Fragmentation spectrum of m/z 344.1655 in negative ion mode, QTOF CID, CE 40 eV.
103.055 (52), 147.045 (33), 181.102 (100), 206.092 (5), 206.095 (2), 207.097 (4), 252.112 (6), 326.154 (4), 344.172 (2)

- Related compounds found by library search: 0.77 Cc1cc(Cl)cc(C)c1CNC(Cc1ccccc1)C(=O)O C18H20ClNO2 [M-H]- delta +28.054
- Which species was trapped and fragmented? [M-H]-
- Predicted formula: C23H23NO2
- Peak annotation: 326.154 C23H20NO-; 181.102 C14H13-; 147.045 C9H7O2-; 103.055 C8H7-
- So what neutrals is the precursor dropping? H2O (water) to 326.154
- Can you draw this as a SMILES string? O=C(O)C(Cc1ccccc1)NCc1cccc(-c2ccc(C)cc2)c1
